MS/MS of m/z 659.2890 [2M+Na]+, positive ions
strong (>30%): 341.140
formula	C16H19FN4O2
instrument	Bruker timsTOF Pro 2
collision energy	20 eV
ccs	263.7
